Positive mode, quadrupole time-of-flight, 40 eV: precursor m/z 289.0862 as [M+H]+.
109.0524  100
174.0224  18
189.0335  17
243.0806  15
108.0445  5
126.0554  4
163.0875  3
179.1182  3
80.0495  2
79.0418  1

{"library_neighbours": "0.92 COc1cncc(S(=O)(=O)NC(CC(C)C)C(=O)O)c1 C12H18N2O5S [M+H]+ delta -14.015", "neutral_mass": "288.0780", "candidate_formulas": "C9H10F2N6O3 (+2.4 ppm), C11H16N2O5S (+3.2 ppm), C14H18F2S2 (-10.0 ppm); 51 CHNOPSFCl formulas within 10 ppm", "formula": "C11H16N2O5S", "fragments": "243.0806 C10H15N2O3S+; 189.0335 C6H9N2O3S+; 174.0224 C6H8NO3S+; 109.0524 C6H7NO+; 108.0445 C6H6NO+", "groups": "carboxylic acid, methoxy, sulfonamide, pyridine", "name": "(2S)-2-(5-methoxypyridine-3-sulfonamido)-3-methylbutanoic acid", "smiles": "COc1cncc(S(=O)(=O)NC(C(=O)O)C(C)C)c1"}
